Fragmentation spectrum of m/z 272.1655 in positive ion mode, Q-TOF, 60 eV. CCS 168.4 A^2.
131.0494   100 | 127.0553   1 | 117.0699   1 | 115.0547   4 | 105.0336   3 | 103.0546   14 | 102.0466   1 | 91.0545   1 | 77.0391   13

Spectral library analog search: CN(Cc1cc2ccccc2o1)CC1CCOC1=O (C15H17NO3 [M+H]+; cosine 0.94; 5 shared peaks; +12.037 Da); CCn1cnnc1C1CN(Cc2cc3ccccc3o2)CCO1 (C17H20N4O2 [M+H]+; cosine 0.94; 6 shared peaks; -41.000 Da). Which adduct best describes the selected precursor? [M+H]+. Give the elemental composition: C17H21NO2. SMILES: O=C(CCc1cc2ccccc2o1)NC1CCCCC1. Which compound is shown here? 3-(1-benzofuran-2-yl)-N-cyclohexylpropanamide.
